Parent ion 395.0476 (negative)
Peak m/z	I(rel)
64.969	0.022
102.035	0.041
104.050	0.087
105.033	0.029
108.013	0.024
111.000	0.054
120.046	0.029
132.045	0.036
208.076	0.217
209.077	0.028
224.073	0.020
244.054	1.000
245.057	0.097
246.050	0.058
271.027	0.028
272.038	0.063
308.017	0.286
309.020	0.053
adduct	[M-H]-
formula	C17H17ClN2O5S
fragments	308.017 C14H11ClNO3S-; 272.038 C14H10NO3S-; 244.054 C14H11ClNO-; 208.076 C14H10NO-; 132.045 C8H6NO-; 111.000 C6H4Cl-; 104.050 C7H6N-; 102.035 C7H4N-
smiles	CN(C)S(=O)(=O)c1ccc(Cl)c(C(=O)NCc2ccc(C(=O)O)cc2)c1
name	4-({[2-chloro-5-(dimethylsulfamoyl)phenyl]formamido}methyl)benzoic acid
instrument	Bruker timsTOF Pro 2
collision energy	40 eV
ccs	183.3
